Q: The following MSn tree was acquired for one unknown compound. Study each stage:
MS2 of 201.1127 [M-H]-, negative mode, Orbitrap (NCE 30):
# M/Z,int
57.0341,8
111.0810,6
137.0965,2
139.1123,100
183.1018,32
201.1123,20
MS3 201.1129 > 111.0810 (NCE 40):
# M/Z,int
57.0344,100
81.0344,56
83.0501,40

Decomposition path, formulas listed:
C10H17O4- -(C3H6O3)-> C7H11O-
Formula	C10H18O4
Smiles	O=C(O)CCCCCCCCC(=O)O
Name	sebacic acid
